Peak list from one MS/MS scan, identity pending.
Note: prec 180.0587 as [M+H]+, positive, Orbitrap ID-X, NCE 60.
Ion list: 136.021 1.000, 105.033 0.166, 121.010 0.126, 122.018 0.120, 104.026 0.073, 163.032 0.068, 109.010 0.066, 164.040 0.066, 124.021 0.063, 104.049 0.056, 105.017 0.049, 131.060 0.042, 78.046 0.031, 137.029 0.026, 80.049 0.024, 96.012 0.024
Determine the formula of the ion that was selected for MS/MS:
C8H10N3S+
What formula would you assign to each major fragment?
164.040 C8H8N2S+, 163.032 C8H7N2S+
Peak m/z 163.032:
C8H7N2S+
Deduce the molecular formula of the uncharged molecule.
C8H9N3S
RDBE:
6
Can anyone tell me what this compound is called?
Besthorn's hydrazone
SMILES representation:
Cn1c(=NN)sc2ccccc21
